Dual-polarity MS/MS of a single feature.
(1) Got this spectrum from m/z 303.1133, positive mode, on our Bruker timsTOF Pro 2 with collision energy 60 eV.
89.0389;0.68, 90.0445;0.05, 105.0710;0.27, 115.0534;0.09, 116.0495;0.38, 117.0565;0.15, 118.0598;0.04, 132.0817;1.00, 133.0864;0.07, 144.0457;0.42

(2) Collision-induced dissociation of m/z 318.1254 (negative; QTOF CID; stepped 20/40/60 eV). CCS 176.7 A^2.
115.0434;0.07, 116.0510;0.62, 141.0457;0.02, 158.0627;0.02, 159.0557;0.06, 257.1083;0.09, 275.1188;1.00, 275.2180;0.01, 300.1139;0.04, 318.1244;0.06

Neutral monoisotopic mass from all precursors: 319.1326 from 303.1133 as [M+H-NH3]+, 319.1327 from 318.1254 as [M-H]-.
Provide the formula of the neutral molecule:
C19H17N3O2
Assign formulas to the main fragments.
from the [M-H]- precursor, 275.1188 C18H15N2O-; 257.1083 C18H13N2-; 159.0557 C9H7N2O-; 116.0510 C8H6N-; 115.0434 C8H5N-
Compound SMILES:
N1(C(=O)c2cc3ccccc3[nH]2)CCc2ccccc2C1C(N)=O
What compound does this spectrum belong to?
2-(1H-indole-2-carbonyl)-1,2,3,4-tetrahydroisoquinoline-1-carboxamide
